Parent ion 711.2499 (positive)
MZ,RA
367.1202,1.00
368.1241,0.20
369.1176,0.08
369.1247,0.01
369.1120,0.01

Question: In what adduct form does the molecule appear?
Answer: [2M+Na]+
Question: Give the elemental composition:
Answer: C17H20N4O2S
Question: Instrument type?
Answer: Bruker timsTOF Pro 2
Question: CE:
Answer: 40 eV
Question: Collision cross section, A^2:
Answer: 248.9
